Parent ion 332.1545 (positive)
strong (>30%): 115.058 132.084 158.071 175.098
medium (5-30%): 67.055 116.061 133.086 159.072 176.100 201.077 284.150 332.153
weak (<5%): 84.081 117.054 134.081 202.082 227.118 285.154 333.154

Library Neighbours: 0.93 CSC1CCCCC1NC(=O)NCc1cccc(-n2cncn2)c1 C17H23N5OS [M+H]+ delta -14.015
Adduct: [M+H]+
Candidate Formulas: C16H21N5OS (+1.6 ppm), C12H26FNO6S (+2.2 ppm), C20H23ClFN (-9.3 ppm); 43 CHNOPSFCl formulas within 10 ppm
Formula: C16H21N5OS
Fragments: 284.150 C15H18N5O+; 175.098 C9H11N4+; 158.071 C9H8N3+; 132.084 C6H14NS+; 115.058 C6H11S+
Smiles: CSC1CCCC1NC(=O)NCc1cccc(-n2cncn2)c1
Instrument: Bruker timsTOF Pro 2
Collision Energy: 20 eV
Ccs: 176.1
